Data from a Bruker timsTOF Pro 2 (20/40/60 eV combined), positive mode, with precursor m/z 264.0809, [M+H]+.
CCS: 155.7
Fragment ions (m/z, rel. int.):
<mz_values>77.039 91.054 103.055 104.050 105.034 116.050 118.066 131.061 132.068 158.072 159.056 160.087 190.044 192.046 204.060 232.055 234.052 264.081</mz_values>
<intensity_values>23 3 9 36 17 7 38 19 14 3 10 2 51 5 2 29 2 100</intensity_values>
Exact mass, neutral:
263.0728
Major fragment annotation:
232.055 C11H10N3OS+, 190.044 C9H8N3S+, 77.039 C6H5+
Fragment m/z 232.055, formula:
C11H10N3OS+
Top-ranked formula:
C12H13N3O2S
Q: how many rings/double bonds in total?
8
What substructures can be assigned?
ester; methoxy; thioether; benzene ring
Proposed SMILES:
c1ccccc1-c1nnc(SCC(=O)OC)n1C
Title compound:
methyl 2-[(4-methyl-5-phenyl-4H-1,2,4-triazol-3-yl)sulfanyl]acetate
